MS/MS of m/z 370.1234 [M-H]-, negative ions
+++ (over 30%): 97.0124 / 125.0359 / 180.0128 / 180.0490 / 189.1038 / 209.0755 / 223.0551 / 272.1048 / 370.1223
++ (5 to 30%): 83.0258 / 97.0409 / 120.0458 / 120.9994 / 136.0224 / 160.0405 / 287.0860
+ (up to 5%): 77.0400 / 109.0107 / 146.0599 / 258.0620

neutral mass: 371.1304
formula: C19H21N3O3S
precursor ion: C19H20N3O3S-
fragments: 272.1048 C14H14N3O3-, 189.1038 C11H13N2O-, 180.0128 C8H6NO2S-, 125.0359 C5H5N2O2-, 97.0124 C5H5S-
smiles: Cc1ccc(C(=O)NCC(=O)N2CCN(C(=O)c3ccccc3)CC2)s1
instrument: Bruker timsTOF Pro 2
collision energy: stepped 20/40/60 eV
ccs: 189.3
